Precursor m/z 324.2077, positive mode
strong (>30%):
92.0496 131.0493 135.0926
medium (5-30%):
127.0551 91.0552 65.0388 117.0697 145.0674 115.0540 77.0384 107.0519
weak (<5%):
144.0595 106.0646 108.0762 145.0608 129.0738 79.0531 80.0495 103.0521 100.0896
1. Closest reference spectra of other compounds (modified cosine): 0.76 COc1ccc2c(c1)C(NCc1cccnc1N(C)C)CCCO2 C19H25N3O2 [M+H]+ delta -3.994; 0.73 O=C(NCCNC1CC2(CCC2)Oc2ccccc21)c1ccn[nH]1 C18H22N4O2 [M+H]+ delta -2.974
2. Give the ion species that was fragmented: [M+H]+
3. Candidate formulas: C20H25N3O (+2.0 ppm), C15H31FNO3P (-6.6 ppm), C17H29N3OS (-8.4 ppm); 16 CHNOPSFCl formulas within 10 ppm
4. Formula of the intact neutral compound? C20H25N3O
5. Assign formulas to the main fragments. 135.0926 C8H11N2+; 131.0493 C9H7O+; 92.0496 C6H6N+
6. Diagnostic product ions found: 91.0552 = benzyl/tropylium; 77.0384 = phenyl
7. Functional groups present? secondary amine; benzene ring; pyridine
8. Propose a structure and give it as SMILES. CN(C)c1ncccc1CNC1CC2(CCC2)Oc2ccccc21
9. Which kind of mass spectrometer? Bruker timsTOF Pro 2
10. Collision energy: 60 eV
11. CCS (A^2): 173.3
